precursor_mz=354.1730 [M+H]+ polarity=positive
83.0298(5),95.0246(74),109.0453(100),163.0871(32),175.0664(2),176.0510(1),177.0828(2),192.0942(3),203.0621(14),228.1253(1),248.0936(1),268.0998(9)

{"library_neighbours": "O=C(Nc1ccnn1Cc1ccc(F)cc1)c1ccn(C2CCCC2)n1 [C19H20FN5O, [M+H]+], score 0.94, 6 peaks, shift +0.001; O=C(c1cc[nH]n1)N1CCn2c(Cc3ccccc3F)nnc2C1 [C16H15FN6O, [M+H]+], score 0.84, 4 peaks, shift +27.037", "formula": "C19H20FN5O", "fragments": "268.0998 C14H11FN5+, 203.0621 C11H8FN2O+, 163.0871 C9H11N2O+, 109.0453 C7H6F+, 95.0246 C4H3N2O+", "smiles": "O=C(Nc1ccnn1Cc1ccccc1F)c1ccn(C2CCCC2)n1", "instrument": "Bruker timsTOF Pro 2", "collision_energy": "40 eV", "ccs": "186.8"}
